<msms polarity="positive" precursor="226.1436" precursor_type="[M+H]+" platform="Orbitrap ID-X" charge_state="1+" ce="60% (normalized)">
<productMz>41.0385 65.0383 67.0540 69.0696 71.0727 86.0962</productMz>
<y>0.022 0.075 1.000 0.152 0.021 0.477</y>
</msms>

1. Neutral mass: 225.1365
2. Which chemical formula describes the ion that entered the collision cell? C12H20NO3+
3. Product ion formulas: 86.0962 C5H12N+, 69.0696 C5H9+, 67.0540 C5H7+, 65.0383 C5H5+
4. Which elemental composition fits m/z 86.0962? C5H12N+
5. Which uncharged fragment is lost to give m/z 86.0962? C7H8O3
6. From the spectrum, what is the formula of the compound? C12H19NO3
7. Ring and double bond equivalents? 4
8. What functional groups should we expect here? carboxylic acid, amide
9. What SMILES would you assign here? CC(C)(C)C(NC(=O)C1CC=CC1)C(=O)O
